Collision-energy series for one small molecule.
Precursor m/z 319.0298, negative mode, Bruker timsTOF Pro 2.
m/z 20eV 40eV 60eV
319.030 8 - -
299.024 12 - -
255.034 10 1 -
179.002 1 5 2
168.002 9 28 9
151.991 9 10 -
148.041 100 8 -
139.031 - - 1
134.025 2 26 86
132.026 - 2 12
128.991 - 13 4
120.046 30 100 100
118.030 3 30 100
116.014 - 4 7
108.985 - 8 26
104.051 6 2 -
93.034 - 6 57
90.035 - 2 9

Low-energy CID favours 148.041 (C8H6NO2-), whereas high-energy CID favours 120.046 (C7H6NO-).
Q: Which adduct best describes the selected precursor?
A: [M-H]-
Q: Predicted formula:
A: C15H10ClFN2O3
Q: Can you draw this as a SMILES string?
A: O=C(Cn1c(=O)oc2ccccc21)Nc1ccc(Cl)cc1F
Q: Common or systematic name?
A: N-(4-chloro-2-fluorophenyl)-2-(2-oxo-2,3-dihydro-1,3-benzoxazol-3-yl)acetamide
